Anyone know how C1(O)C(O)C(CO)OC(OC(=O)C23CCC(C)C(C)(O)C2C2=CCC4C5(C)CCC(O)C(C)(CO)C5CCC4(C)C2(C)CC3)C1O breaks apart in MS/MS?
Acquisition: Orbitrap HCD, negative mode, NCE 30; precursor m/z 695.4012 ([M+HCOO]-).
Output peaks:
+++ (30-100%): [487.343]
++ (5-30%): [207.050]
+ (0-5%): [44.998]
